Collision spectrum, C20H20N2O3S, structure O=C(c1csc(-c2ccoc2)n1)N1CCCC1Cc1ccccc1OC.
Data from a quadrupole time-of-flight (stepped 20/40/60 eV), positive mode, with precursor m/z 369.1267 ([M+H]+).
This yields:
177.9966,1.000; 369.1273,0.887; 121.0653,0.257;
207.0230,0.187; 91.0547,0.180; 150.0018,0.173;
175.1127,0.095; 106.0291,0.091; 195.0230,0.077;
261.0702,0.058; 196.0070,0.036; 122.0064,0.031;
93.0704,0.020
CCS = 183.1
